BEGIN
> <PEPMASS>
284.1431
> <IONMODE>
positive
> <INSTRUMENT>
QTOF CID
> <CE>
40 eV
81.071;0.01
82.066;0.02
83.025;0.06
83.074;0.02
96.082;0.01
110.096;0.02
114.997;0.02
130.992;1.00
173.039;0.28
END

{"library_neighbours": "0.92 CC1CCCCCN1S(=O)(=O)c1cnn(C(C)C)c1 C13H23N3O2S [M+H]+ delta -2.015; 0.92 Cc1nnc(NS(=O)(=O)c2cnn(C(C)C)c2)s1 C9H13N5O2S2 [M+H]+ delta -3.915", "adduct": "[M+H-H2O]+", "formula": "C13H23N3O3S", "precursor_ion": "C13H22N3O2S+", "smiles": "CC(C)n1cc(S(=O)(=O)N2CCCC(C)(O)CC2)cn1"}
